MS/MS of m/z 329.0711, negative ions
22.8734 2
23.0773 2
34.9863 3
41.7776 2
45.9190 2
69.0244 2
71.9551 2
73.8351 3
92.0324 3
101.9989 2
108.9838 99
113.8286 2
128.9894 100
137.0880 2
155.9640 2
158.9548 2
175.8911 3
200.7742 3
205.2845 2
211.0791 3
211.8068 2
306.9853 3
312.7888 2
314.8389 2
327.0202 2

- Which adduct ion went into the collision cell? [M+HCOO]-
- Which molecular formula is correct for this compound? C13H14ClFN2O2
- Parent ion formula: C14H15ClFN2O4-
- Top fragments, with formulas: 128.9894 C6H3ClF-, 108.9838 C6H2Cl-
- Name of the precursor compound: (3S,4S)-1-(4-chloro-3-fluorobenzoyl)-4-methylpyrrolidine-3-carboxamide
- SMILES: C(N)(=O)C1CN(C(=O)c2ccc(Cl)c(F)c2)CC1C
- Instrument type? Bruker timsTOF Pro 2
- Energy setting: 60 eV
- Collision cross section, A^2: 172.2
